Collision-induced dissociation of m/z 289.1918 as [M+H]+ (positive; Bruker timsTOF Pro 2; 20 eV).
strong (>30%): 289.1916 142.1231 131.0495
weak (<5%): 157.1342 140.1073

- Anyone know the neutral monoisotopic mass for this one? 288.1838
- Chemical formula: C17H24N2O2
- Name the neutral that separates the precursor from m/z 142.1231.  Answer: C9H9NO
- Exam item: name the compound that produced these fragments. 2-[4-({[(1-benzofuran-2-yl)methyl]amino}methyl)piperidin-1-yl]ethan-1-ol
- Suggested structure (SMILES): OCCN1CCC(CNCc2cc3ccccc3o2)CC1
